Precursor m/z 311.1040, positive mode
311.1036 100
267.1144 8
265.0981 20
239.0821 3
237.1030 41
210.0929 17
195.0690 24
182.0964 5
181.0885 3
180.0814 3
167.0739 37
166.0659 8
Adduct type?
[M+H]+
What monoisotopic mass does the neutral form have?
310.0954
Possible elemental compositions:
C12H17F3N2O2S (+1.4 ppm), C10H20ClN4O3P (+1.8 ppm), C17H14N2O4 (+4.4 ppm), C13H20ClFO5 (-5.2 ppm), C17H15ClN4 (-5.8 ppm); 55 CHNOPSFCl formulas within 10 ppm
Anyone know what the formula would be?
C17H14N2O4
Identify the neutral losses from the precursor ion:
CO2 (carbon dioxide) to 267.1144, CH2O2 (formic acid (or H2O + CO)) to 265.0981
Note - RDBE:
12
SMILES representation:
CC(NC(=O)c1cc(-c2ccco2)nc2ccccc12)C(=O)O
Instrument:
Bruker timsTOF Pro 2
Energy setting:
stepped 20/40/60 eV
